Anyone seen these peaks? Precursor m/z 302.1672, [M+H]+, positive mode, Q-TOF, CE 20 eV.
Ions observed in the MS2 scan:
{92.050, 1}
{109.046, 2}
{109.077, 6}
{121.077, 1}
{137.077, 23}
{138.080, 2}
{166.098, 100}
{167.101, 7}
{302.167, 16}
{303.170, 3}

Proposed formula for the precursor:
C17H21FN3O+
Formula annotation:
C17H20FN3O
Chemical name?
2-{[2-(3-fluorophenyl)propan-2-yl]amino}-N-[(pyridin-3-yl)methyl]acetamide
Inferred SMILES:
CC(C)(NCC(=O)NCc1cccnc1)c1cccc(F)c1
